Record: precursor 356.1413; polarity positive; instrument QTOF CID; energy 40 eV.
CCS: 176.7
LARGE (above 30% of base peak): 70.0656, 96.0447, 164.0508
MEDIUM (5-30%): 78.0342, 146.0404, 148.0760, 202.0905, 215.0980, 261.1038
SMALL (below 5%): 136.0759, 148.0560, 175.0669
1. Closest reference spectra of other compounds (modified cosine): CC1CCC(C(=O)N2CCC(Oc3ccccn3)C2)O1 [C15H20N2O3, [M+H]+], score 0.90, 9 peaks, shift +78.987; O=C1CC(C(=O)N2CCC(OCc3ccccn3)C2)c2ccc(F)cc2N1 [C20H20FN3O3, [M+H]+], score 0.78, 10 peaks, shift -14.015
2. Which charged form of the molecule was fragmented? [M+H]+
3. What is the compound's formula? C19H18FN3O3
4. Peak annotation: 215.0980 C13H12FN2+, 202.0905 C12H11FN2+, 164.0508 C9H7FNO+, 148.0760 C9H10NO+, 146.0404 C9H5FN+, 96.0447 C5H6NO+, 78.0342 C5H4N+, 70.0656 C4H8N+
5. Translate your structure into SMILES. O=C1CC(C(=O)N2CCC(Oc3ccccn3)C2)c2ccc(F)cc2N1
